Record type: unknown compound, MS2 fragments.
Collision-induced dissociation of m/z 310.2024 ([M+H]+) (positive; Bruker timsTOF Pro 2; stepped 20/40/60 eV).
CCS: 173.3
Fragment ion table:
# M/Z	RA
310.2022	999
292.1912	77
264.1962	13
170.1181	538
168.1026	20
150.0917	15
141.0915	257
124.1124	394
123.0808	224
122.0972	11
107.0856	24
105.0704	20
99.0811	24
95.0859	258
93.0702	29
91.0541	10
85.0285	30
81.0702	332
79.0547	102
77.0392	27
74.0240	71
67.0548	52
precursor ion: C17H28NO4+
formula: C17H27NO4
rdbe: 5
smiles: C1(C)CCC(CCC(=O)N2C(C(=O)O)CC3CCCCC32)O1
